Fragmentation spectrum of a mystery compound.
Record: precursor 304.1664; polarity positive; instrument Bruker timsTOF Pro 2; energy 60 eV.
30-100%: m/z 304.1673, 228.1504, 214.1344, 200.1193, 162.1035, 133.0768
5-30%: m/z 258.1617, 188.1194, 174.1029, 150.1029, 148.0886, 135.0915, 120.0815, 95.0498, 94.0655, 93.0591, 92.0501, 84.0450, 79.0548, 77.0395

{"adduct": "[M+H]+", "formula": "C16H21N3O3", "smiles": "Cc1cc(N2CC3COCCC3(C(=O)O)C2)nc(C2CC2)n1"}
